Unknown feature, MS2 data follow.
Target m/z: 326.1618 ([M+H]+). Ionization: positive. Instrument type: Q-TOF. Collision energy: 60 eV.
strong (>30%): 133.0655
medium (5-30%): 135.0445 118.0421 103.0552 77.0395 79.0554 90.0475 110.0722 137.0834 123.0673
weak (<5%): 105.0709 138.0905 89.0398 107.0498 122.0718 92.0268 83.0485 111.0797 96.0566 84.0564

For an [M+H]+ ion, the uncharged species has mass 326.1618 - 1.0073 = 325.1545 Da.
Taking C17H19N5O2 from the 31 candidates at 10 ppm (+2.0 ppm error, RDBE 11).
How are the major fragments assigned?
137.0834 C6H9N4+, loss of C11H11NO2
123.0673 C5H7N4+, loss of C12H13NO2
110.0722 C5H8N3+, loss of C12H12N2O2
90.0475 C7H6+, loss of C10H14N5O2
89.0398 C7H5+, loss of C10H15N5O2
79.0554 C6H7+, loss of C11H13N5O2
77.0395 C6H5+, loss of C11H15N5O2; phenyl
Fragment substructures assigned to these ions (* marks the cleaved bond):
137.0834 *N1CCn2c(C)nnc2C1
123.0673 *c1nnc2n1CCN(*)C2
79.0554 *c1ccc(*)cc1
77.0395 *c1ccc(*)cc1
Identified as COc1ccc(-c2cnc(CN3CCn4c(C)nnc4C3)o2)cc1 (molecular formula C17H19N5O2).
